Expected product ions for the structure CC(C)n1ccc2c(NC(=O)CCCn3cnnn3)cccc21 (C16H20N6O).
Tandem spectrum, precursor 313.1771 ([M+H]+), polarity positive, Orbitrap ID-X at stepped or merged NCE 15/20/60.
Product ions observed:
Large (over 30%): m/z 243.1496 [C15H19N2O+]
Medium (5 to 30%): m/z 131.0602 [C8H7N2+], 133.0758 [C8H9N2+], 145.0759 [C9H9N2+], 173.1074 [C11H13N2+], 183.0916 [C12H11N2+]
Small (up to 5%): m/z 69.0333 [C4H5O+], 117.0572 [C8H7N+], 132.0680 [C8H8N2+], 159.0551 [C9H7N2O+], 175.1230 [C11H15N2+], 187.1229 [C12H15N2+], 201.1022 [C12H13N2O+], 313.1776 [C16H21N6O+]
